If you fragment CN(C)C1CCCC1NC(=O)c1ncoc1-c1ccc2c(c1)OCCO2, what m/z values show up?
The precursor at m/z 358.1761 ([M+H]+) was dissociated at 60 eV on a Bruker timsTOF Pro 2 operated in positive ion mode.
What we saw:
- Dominant (30-100%): 174.0558,147.0451,163.0397,202.0509
- Intermediate (5-30%): 148.0416,230.0463,175.0505,146.0605,135.0448,112.1129,229.0611
- Minor (0-5%): 159.0322
Ion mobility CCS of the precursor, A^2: 188.2
